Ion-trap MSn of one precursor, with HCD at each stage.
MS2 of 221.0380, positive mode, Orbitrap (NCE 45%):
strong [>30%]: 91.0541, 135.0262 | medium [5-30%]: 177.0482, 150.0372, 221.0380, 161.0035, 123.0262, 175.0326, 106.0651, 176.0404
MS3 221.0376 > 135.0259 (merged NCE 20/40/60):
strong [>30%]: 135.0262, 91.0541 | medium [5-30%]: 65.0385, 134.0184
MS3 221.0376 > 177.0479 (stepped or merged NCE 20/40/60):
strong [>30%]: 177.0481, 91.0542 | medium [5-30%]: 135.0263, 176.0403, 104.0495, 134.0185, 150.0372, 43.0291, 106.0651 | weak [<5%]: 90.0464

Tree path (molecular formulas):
C10H9N2O2S+ -(CO2)-> C9H9N2S+
ADDUCT	[M+H]+
FORMULA	C10H8N2O2S
SMILES	Nc1nc(-c2ccc(C(=O)O)cc2)cs1
